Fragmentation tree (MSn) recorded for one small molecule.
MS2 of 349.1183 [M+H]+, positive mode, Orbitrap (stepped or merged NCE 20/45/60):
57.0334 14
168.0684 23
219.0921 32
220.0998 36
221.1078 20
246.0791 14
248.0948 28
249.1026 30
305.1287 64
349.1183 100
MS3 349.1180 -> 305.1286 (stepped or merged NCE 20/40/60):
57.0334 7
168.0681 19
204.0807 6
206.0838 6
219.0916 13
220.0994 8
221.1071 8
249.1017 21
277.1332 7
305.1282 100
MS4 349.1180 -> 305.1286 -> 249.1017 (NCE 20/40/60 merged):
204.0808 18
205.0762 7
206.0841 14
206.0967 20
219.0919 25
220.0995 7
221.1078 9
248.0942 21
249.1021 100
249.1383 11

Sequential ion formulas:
C20H17N2O4+ -(CO2)-> C19H17N2O2+ -(C3H4O)-> C16H13N2O+
- Molecular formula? C20H16N2O4
- Which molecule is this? camptothecin
- Which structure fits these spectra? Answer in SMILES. CCC1(O)C(=O)OCc2c1cc1n(c2=O)Cc2cc3ccccc3nc2-1
- In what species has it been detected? Camptotheca acuminata, Nothapodytes nimmoniana, Ophiorrhiza pumila and others
